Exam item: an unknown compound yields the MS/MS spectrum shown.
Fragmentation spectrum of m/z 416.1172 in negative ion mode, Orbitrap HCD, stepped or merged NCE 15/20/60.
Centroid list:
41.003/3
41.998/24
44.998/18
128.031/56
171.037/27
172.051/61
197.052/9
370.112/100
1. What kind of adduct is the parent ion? [M+HCOO]-
2. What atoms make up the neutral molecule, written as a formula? C18H15F2N5O2
3. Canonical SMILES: O=C(NCCn1nc(-c2cccnc2)ccc1=O)Nc1ccc(F)cc1F
